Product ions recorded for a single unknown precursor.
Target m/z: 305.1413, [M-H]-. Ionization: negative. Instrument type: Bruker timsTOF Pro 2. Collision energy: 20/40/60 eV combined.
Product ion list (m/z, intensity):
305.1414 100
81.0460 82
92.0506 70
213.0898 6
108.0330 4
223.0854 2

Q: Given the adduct [M-H]-, what is the neutral mass? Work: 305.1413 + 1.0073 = 306.1486 Da.
Taking C18H18N4O from the 28 candidates at 10 ppm (+1.7 ppm error, RDBE 12).
Explaining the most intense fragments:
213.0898 C12H11N3O-, loss of C6H6N
108.0330 C5H4N2O-, loss of C13H13N2
92.0506 C6H6N-, loss of C12H11N3O
81.0460 C4H5N2-, loss of C14H12N2O
Observed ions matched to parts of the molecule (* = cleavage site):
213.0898 *Cc1ccc(NC(=O)c2cn[nH]c2C)cc1
108.0330 *C(=O)c1cn[nH]c1C
92.0506 *Nc1ccccc1
81.0460 *c1cn[nH]c1C
It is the C18H18N4O compound drawn as c1ccc(NCc2ccc(NC(=O)c3cn[nH]c3C)cc2)cc1.
